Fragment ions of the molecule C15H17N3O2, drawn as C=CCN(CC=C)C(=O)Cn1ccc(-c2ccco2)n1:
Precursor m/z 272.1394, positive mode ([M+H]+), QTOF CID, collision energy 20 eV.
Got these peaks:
110.097 : 4
119.061 : 4
147.056 : 44
159.092 : 14
175.087 : 5
187.087 : 43
192.078 : 5
231.101 : 5
244.145 : 10
272.140 : 100
